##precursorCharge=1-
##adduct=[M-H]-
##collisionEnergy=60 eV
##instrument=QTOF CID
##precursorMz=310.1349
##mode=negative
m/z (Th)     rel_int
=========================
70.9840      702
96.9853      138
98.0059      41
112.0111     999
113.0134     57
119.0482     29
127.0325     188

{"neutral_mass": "311.1416", "formula": "C13H21N5O2S", "fragments": "127.0325 C5H7N2S-, 112.0111 C4H4N2S-, 98.0059 C4H4NS-", "smiles": "CNc1snc(C)c1C(=O)NC1CCN(CC(N)=O)CC1"}
